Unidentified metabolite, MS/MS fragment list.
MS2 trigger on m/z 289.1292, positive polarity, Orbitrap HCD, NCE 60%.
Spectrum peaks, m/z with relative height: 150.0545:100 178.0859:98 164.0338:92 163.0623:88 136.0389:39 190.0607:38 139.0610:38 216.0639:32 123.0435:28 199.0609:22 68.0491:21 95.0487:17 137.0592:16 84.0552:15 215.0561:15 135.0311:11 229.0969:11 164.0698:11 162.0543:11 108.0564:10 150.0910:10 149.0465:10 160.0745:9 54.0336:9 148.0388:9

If [M+H]+ is correct, the neutral compound is 289.1292 - 1.0073 = 288.1219 Da.
Candidates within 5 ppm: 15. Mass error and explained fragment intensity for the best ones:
C11H20ClF3N2O +1.0 ppm, 60%
C14H16N4O3 -1.1 ppm, 100%
C9H17ClN8O +1.9 ppm, 99%
C8H17N8O2P +2.5 ppm, 86%
The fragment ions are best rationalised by C14H16N4O3 (delta -1.1 ppm, RDBE 9).
Subformula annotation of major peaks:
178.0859 C10H12NO2+, loss of C4H5N3O
164.0338 C8H6NO3+, loss of C6H11N3
150.0545 C8H8NO2+, loss of C6H9N3O
139.0610 C5H7N4O+, loss of C9H10O2
136.0389 C7H6NO2+, loss of C7H11N3O
Each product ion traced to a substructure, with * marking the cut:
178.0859 *N1CC(C)Oc2ccc(OC)cc21
139.0610 *CN(*)C(=O)c1cnnn1C
Final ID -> COc1ccc2c(c1)N(C(=O)c1cnnn1C)CC(C)O2 | C14H16N4O3
